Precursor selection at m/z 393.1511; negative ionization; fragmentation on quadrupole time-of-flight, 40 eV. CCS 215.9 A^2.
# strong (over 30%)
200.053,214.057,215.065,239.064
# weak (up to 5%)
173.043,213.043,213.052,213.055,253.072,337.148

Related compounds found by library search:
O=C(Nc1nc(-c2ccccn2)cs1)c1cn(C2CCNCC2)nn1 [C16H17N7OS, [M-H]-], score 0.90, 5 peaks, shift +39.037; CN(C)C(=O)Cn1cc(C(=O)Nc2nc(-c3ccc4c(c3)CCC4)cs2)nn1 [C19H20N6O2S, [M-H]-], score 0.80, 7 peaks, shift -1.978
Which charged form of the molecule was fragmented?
[M-H]-
What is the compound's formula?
C20H22N6OS
Structure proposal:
C1CNCCC1n1cc(C(=O)Nc2nc(-c3ccc4c(c3)CCC4)cs2)nn1
Q: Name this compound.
N-[4-(2,3-dihydro-1H-inden-5-yl)-1,3-thiazol-2-yl]-1-(piperidin-4-yl)-1H-1,2,3-triazole-4-carboxamide
